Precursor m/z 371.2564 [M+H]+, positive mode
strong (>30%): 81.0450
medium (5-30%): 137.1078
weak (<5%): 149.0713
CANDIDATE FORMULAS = C20H30N6O (+2.7 ppm), C24H34O3 (-4.5 ppm), C15H36FN4O3P (-4.8 ppm); 26 CHNOPSFCl formulas within 10 ppm
FORMULA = C20H30N6O
FRAGMENTS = 137.1078 C8H13N2+; 81.0450 C4H5N2+
SMILES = CC(C)(C)n1cc(CN2CCN(C(=O)c3[nH]nc4c3CCCC4)CC2)cn1
INSTRUMENT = Bruker timsTOF Pro 2
COLLISION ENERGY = 40 eV
CCS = 204.8
